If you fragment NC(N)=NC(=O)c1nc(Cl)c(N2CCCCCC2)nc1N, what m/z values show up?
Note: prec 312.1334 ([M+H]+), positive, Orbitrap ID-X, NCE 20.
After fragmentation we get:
strong (>30%): 312.1338 [C12H19ClN7O+] 271.0960 253.0854 [C11H14ClN4O+]
medium (5-30%): 227.1063 [C10H16ClN4+]
